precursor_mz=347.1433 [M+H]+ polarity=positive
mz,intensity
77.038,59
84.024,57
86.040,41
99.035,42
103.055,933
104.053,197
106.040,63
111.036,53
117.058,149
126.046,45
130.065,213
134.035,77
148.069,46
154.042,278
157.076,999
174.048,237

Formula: C16H16F2N6O
Fragments: 174.048 C6H6F2N3O+; 157.076 C10H9N2+; 154.042 C6H5FN3O+
Smiles: O=C(NCc1ncc(-c2ccccc2)[nH]1)Nc1ccn(CC(F)F)n1
Instrument: Bruker timsTOF Pro 2
Collision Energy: 60 eV
Ccs: 185.8
